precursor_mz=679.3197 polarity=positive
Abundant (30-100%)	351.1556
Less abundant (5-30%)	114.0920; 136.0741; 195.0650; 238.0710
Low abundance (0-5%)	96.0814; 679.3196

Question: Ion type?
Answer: [2M+Na]+
Question: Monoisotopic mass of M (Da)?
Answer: 328.1648
Question: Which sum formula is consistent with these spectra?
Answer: C16H20N6O2
Question: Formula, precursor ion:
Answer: C32H40N12NaO4+
Question: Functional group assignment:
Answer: alcohol; tertiary amine; pyrrolidine; pyrazole; pyrimidine
Question: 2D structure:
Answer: C1C(O)CC(C)(c2nc(-c3cnn4c(C)cc(C)nc34)no2)N1C
Question: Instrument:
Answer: Bruker timsTOF Pro 2
Question: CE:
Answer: stepped 20/40/60 eV
Question: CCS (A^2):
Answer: 253.3
